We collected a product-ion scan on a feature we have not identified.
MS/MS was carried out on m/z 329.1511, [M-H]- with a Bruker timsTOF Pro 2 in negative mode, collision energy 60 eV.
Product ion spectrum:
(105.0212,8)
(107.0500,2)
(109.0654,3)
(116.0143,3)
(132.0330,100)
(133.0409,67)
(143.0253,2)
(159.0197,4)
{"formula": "C18H22N2O4", "smiles": "CC(C)Oc1ccc(C#N)cc1NC(=O)CC1(C(=O)O)CCCC1", "name": "1-({[5-cyano-2-(propan-2-yloxy)phenyl]carbamoyl}methyl)cyclopentane-1-carboxylic acid"}
